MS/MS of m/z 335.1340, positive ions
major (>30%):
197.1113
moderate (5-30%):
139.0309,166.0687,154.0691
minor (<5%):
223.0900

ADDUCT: [M+H]+
CANDIDATE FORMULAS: C16H19FN4OS (+1.1 ppm), C13H25F3O2S2 (+5.7 ppm), C10H19ClF4N6 (-8.6 ppm); 65 CHNOPSFCl formulas within 10 ppm
FORMULA: C16H19FN4OS
FRAGMENTS: 166.0687 C9H12NS+, 139.0309 C6H4FN2O+
SMILES: Cc1nc2c(s1)CCCC2CN(C)C(=O)Nc1ccncc1F
INSTRUMENT: Bruker timsTOF Pro 2
COLLISION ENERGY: 20 eV
CCS: 176.5
